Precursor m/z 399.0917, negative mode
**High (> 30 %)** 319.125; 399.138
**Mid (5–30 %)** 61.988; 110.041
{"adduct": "[M+Cl]-", "neutral_mass": "364.1223", "candidate_formulas": "C21H17FN2O3 (-0.1 ppm), C13H27ClF2N2OS2 (+0.4 ppm), C16H21ClN6S (-3.8 ppm); 56 CHNOPSFCl formulas within 5 ppm", "formula": "C21H17FN2O3", "smiles": "c1cc(N2CC(CNC(=O)c3cccc4ccccc34)OC2=O)ccc1F", "instrument": "Orbitrap ID-X", "collision_energy": "20% (normalized)"}
